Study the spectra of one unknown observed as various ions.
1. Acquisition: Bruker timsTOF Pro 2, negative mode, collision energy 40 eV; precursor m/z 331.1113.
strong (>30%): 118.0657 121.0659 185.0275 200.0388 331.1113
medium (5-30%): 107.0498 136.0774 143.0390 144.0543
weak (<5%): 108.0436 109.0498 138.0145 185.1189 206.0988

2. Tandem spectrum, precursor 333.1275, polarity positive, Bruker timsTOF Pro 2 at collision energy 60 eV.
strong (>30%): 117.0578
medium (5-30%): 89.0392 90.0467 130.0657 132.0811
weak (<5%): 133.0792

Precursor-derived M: 332.1186 from 331.1113 as [M-H]-, 332.1202 from 333.1275 as [M+H]+.
Question: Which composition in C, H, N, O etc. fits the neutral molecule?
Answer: C17H20N2O3S
Question: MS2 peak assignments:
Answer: from the [M+H]+ precursor, 132.0811 C9H10N+, 130.0657 C9H8N+, 117.0578 C8H7N+, 90.0467 C7H6+, 89.0392 C7H5+
Question: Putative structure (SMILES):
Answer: COCc1cccc(S(=O)(=O)NCC2(c3ccccn3)CC2)c1
